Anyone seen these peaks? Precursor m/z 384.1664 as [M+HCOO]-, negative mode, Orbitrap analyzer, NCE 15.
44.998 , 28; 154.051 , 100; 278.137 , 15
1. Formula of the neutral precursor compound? C17H25NO6
2. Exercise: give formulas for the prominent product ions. 154.051 C7H8NO3-, 44.998 CHO2-
3. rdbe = 6
4. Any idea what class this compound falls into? Piperidines / Piperidinones
5. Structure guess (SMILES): CC(=O)OC1(C)CC(C)C(=O)C(C(O)CC2CC(=O)NC(=O)C2)C1
6. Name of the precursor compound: Acetoxycycloheximide
7. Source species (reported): Streptomyces pulveraceus
